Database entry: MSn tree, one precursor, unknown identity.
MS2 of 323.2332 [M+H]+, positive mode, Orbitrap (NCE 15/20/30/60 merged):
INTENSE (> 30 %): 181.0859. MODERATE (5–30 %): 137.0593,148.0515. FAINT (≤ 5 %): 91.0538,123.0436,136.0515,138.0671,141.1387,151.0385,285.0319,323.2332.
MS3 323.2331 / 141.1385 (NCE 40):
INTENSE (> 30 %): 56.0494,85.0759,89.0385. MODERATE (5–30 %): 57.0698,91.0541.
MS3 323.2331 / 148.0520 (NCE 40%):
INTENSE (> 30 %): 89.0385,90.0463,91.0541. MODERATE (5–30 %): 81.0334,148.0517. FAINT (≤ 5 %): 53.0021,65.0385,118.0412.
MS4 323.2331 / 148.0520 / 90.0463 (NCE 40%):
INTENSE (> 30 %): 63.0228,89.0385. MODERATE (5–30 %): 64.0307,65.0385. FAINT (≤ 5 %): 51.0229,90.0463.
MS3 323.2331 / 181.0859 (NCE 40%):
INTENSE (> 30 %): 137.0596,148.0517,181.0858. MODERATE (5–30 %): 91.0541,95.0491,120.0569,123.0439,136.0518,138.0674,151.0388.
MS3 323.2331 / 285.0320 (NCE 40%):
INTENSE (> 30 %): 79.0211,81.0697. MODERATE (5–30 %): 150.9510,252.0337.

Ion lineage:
C18H31N2O3+, minus C10H14O3 gives C8H17N2+
C18H31N2O3+, minus C9H23N2O gives C9H8O2+, minus C2H2O2 gives C7H6+
C18H31N2O3+, minus C8H18N2 gives C10H13O3+
- what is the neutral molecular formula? C18H30N2O3
- What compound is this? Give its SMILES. C1CN(Cc2cc(OC)c(OC)c(OC)c2)CCN1C(C)CC
- What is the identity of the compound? 1-(butan-2-yl)-4-(3,4,5-trimethoxybenzyl)piperazine
